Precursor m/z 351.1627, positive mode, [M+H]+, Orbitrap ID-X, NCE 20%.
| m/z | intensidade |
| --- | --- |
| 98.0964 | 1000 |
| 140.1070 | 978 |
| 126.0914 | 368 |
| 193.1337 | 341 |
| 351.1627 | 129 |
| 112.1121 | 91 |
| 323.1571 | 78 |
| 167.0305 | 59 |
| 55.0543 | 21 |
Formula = C17H20F2N4O2
Fragments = 140.1070 C8H14NO+, 126.0914 C7H12NO+, 98.0964 C6H12N+
Smiles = CC1CCCCN1C(=O)Cn1cc(COc2cc(F)cc(F)c2)nn1
